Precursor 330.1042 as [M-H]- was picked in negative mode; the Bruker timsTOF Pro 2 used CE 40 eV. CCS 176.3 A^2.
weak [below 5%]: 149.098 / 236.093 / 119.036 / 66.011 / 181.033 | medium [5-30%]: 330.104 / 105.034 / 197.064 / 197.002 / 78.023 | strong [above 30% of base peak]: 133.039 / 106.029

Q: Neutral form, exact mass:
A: 331.1103
Q: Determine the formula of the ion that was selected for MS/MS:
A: C15H16N5O2S-
Q: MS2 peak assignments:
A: 197.064 C10H13O2S-; 197.002 C5H3N5O2S-; 119.036 C5H3N4-
Q: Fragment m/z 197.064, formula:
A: C10H13O2S-
Q: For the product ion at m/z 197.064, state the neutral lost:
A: C5H3N5
Q: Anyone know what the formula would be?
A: C15H17N5O2S
Q: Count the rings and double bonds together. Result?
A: 10
Q: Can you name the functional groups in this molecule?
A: sulfonamide; benzene ring; pyrimidine
Q: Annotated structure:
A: CC(C)(C)c1ccccc1S(=O)(=O)Nc1nc2ncccn2n1
Q: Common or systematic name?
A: 2-tert-butyl-N-{[1,2,4]triazolo[1,5-a]pyrimidin-2-yl}benzene-1-sulfonamide
